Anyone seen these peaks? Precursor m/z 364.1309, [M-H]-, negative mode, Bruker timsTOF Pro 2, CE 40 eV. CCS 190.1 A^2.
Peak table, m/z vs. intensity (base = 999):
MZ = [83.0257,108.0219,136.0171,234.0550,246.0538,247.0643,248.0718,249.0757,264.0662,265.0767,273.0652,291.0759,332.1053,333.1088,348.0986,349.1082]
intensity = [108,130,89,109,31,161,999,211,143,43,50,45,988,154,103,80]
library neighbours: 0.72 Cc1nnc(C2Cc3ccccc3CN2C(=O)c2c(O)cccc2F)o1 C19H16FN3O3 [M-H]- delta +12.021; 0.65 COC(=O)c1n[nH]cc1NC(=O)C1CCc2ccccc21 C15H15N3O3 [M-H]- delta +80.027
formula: C20H19N3O4
fragments: 348.0986 C19H14N3O4-; 332.1053 C19H14N3O3-; 264.0662 C16H10NO3-; 248.0718 C16H10NO2-; 247.0643 C16H9NO2-; 234.0550 C15H8NO2-; 108.0219 C4H2N3O-; 83.0257 C3H3N2O-
smiles: N1(C(=O)c2cc(O)ccc2OC)Cc2ccccc2CC1c1nnc(C)o1
